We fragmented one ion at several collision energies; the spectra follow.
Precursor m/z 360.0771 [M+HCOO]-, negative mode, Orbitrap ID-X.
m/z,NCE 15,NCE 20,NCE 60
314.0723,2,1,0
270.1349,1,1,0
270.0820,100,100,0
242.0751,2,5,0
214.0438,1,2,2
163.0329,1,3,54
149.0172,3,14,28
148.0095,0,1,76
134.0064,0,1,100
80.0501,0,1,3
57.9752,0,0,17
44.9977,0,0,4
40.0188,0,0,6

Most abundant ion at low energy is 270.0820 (C13H12N5S-); at high energy it is 134.0064 (C7H4NS-).
1. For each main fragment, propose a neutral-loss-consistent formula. 270.0820 C13H12N5S-, 163.0329 C8H7N2S-, 149.0172 C7H5N2S-, 148.0095 C7H4N2S-, 134.0064 C7H4NS-
2. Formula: C14H13N5O2S
3. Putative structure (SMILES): O=C(O)c1cn(C2CCN(c3nc4ccccc4s3)C2)nn1
